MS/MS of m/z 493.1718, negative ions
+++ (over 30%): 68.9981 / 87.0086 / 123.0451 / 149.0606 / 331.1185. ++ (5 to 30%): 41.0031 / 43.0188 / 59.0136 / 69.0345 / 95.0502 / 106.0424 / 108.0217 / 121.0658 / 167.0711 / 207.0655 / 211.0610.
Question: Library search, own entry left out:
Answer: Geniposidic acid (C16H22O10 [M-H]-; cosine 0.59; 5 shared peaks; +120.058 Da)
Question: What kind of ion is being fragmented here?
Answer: [M-H]-
Question: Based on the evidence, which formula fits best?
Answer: C24H30O11
Question: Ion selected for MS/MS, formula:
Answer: C24H29O11-
Question: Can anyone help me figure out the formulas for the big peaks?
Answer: 331.1185 C18H19O6-, 167.0711 C9H11O3-, 149.0606 C9H9O2-, 123.0451 C7H7O2-, 121.0658 C8H9O-, 87.0086 C3H3O3-, 69.0345 C4H5O-, 68.9981 C3HO2-
Question: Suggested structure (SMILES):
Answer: CC1C(=O)CC2C(C(=O)OCCc3ccc(O)cc3)=COC(OC3OC(CO)C(O)C(O)C3O)C12
Question: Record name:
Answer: Syringopicroside
Question: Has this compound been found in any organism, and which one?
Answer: Syringa reticulata
Question: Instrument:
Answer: Orbitrap ID-X, MSn scans merged into one pseudo-MS2
Question: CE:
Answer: merged NCE 20/30/40/60
